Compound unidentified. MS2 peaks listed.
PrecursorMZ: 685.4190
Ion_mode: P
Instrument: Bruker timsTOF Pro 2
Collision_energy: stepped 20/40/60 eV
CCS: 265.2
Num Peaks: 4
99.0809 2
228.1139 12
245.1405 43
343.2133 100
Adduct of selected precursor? [2M+H]+
Predicted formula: C19H26N4O2
Structure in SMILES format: Cc1nc(C(=O)NC2(C)CCCOC2)nn1-c1ccccc1C(C)C
